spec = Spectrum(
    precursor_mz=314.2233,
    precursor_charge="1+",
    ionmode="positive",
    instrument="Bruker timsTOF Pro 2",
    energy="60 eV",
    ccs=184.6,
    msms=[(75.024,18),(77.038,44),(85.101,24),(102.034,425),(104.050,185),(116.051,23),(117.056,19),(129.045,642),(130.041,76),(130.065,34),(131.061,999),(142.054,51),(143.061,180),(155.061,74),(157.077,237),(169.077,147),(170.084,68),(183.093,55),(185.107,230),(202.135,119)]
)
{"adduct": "[M+H]+", "neutral_mass": "313.2154", "precursor_ion": "C19H28N3O+", "fragments": "185.107 C12H13N2+; 157.077 C10H9N2+; 131.061 C8H7N2+; 129.045 C8H5N2+; 102.034 C7H4N+", "formula": "C19H27N3O", "rdbe": "8", "groups": "amide; aniline nitrogen; nitrile; benzene ring; piperidine", "smiles": "CCC(CC)CC(=O)NC1CCN(c2ccc(C#N)cc2)CC1"}
